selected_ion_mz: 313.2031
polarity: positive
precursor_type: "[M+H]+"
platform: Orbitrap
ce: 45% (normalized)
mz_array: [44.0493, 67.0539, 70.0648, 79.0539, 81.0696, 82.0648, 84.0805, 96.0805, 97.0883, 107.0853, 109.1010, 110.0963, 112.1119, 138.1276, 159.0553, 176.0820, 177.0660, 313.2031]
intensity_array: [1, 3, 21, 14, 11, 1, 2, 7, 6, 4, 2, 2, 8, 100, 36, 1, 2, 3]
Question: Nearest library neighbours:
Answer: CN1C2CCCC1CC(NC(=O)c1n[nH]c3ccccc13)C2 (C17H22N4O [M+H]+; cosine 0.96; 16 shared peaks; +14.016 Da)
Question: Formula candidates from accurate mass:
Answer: C15H25FN4O2 (-1.1 ppm), C18H24N4O (+2.6 ppm), C8H25FN10S (-3.3 ppm); 11 CHNOPSFCl formulas within 5 ppm
Question: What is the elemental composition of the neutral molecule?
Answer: C18H24N4O
Question: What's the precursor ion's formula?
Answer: C18H25N4O+
Question: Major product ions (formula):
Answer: 159.0553 C9H7N2O+; 138.1276 C9H16N+; 81.0696 C6H9+; 79.0539 C6H7+; 70.0648 C4H8N+
Question: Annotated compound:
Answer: granisetron
Question: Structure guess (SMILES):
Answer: CN1C2CCCC1CC(NC(=O)c1nn(C)c3ccccc13)C2
